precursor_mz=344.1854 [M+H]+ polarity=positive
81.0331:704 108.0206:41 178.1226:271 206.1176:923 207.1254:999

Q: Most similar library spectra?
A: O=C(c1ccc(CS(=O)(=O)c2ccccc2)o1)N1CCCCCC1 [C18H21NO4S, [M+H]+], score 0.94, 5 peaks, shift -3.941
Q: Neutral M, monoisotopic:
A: 343.1784
Q: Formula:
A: C20H25NO4
Q: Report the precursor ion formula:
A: C20H26NO4+
Q: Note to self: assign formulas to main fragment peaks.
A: 207.1254 C12H17NO2+, 206.1176 C12H16NO2+, 81.0331 C5H5O+
Q: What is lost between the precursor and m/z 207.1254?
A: C8H9O2
Q: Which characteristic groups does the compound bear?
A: amide; benzene ring; piperidine; furan
Q: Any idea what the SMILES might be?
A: c1cc(C(=O)N2CCC(C)CC2)oc1COc1ccc(OCC)cc1
Q: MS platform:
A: Orbitrap ID-X
Q: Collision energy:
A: 30% (normalized)
